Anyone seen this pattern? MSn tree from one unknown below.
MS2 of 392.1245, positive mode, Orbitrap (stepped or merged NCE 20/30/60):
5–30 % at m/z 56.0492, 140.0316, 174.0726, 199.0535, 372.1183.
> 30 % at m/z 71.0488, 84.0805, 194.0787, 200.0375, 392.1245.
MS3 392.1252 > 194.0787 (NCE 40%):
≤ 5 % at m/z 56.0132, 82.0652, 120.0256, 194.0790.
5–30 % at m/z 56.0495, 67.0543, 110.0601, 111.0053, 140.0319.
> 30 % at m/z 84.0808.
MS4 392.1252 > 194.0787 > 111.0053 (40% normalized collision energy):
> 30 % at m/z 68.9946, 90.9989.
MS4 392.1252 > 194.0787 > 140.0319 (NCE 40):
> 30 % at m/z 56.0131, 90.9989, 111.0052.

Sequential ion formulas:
C16H21F3N3O3S+ -(C8H10N2O2S)-> C8H11F3NO+ -(C5H9N)-> C3H2F3O+
C16H21F3N3O3S+ -(C8H10N2O2S)-> C8H11F3NO+ -(C4H6)-> C4H5F3NO+
1. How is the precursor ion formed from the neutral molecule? [M+H]+
2. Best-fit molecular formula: C16H20F3N3O3S
3. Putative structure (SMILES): O=C(NC1CCN(C(=O)CC(F)(F)F)CC1)c1csc(C2CCCO2)n1
